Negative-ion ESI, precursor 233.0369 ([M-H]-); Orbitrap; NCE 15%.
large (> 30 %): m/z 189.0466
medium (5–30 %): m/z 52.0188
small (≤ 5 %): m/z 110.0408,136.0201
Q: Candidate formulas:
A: C11H7FN2O3 (+0.5 ppm), C5H13Cl2FN4O (-3.7 ppm), C7H11F4O2P (+3.8 ppm); 12 CHNOPSFCl formulas within 5 ppm
Q: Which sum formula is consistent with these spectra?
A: C11H7FN2O3
Q: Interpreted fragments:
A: 189.0466 C10H6FN2O-
Q: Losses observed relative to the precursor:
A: CO2 (carbon dioxide) to 189.0466
Q: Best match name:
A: 1-(4-fluorophenyl)-6-oxo-1,6-dihydropyridazine-3-carboxylic acid
Q: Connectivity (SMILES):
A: O=C(O)c1ccc(=O)n(-c2ccc(F)cc2)n1
